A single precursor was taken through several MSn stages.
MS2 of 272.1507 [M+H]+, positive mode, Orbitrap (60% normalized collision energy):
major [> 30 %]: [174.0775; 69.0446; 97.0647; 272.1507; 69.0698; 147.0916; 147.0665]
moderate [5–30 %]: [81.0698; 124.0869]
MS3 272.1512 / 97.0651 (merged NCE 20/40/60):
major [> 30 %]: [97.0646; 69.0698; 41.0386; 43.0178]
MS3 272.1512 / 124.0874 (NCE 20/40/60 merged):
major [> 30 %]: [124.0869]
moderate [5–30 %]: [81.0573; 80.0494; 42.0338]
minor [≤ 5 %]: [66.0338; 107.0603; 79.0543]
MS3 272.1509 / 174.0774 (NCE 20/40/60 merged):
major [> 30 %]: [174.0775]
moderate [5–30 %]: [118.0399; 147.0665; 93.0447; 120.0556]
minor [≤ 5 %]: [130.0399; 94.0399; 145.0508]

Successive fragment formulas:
C14H18N5O+, minus C8H9N5 gives C6H9O+
C14H18N5O+, minus C6H10O gives C8H8N5+
formula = C14H17N5O
smiles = c1cn(-c2cc(N3CCC4(CCOC4)C3)ncn2)cn1
